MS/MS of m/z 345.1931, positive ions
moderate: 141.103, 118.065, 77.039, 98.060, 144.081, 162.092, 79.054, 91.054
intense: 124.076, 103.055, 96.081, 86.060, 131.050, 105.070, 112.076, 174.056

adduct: [M+H]+
candidate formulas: C10H26ClFN8O2 (+2.0 ppm), C18H24N4O3 (+2.9 ppm), C18H24F4N2 (-5.0 ppm), C13H24F4N4O2 (+6.6 ppm); 42 CHNOPSFCl formulas within 10 ppm
formula: C18H24N4O3
smiles: C1(N2CCCC2=O)CN(C(=O)NCCc2cccc(C(=O)NC)c2)C1
instrument: Bruker timsTOF Pro 2
collision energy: 60 eV
ccs: 178.5
